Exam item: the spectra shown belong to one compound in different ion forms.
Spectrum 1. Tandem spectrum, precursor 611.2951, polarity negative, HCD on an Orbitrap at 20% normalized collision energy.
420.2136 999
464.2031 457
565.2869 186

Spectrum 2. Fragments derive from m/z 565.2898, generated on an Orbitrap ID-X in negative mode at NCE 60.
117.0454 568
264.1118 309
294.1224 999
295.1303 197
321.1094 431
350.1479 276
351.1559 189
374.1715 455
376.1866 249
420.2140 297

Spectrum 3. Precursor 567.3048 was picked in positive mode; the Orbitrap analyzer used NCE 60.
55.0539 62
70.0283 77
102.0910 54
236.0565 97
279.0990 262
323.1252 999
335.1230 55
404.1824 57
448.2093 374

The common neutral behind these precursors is 566.2969 from 611.2951 as [M+HCOO]-, 566.2971 from 565.2898 as [M-H]-, 566.2975 from 567.3048 as [M+H]+.
Q: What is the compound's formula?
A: C28H38N8O5
Q: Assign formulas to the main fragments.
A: from the [M+HCOO]- precursor, 565.2869 C28H37N8O5-, 464.2031 C23H26N7O4-
Q: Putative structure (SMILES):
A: C(CCCCC(=O)NO)Cn1ncc2c(N3CCOCC3)nc(-c3ccc(NC(=O)N4CCOC(C)C4)cc3)nc21
Q: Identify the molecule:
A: HDACs/mTOR Inhibitor 1
